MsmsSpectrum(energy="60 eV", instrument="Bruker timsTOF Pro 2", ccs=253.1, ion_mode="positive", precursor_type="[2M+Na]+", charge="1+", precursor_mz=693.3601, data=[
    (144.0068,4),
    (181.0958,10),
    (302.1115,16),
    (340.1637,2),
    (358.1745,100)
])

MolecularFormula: C17H25N3O4. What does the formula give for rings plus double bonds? 7. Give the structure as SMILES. COCC1(C(N)=O)CCCN1C(=O)c1cccnc1OCC(C)C.
